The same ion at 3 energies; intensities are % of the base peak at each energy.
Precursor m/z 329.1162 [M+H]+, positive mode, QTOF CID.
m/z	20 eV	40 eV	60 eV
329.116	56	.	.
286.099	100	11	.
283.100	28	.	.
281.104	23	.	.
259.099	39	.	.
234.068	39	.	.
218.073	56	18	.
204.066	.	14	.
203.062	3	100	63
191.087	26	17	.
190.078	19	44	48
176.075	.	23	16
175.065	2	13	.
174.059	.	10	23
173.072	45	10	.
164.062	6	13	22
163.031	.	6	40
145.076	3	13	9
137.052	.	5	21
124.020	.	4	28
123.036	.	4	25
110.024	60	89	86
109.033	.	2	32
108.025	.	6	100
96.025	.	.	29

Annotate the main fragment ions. 203.062 C11H8FN2O+, 176.075 C10H9FN2+, 174.059 C10H7FN2+, 110.024 C5H4NO2+, 109.033 C6H4FN+, 108.025 C6H3FN+
Formula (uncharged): C15H13FN6O2
Structure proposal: Cc1cc(C(=O)Nc2ccc(F)c(-n3nnnc3C3CC3)c2)no1
